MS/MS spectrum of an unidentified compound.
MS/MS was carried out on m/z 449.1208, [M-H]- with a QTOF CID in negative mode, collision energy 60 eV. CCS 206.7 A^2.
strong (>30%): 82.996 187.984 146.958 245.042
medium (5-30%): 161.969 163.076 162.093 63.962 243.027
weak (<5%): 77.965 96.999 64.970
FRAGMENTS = 187.984 C6H6NO2S2-, 146.958 C4H3O2S2-, 82.996 C4H3S-
FORMULA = C21H26N2O5S2
SMILES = CC1(C)Cc2cccc(OCC(=O)N3CCC(NS(=O)(=O)c4cccs4)CC3)c2O1
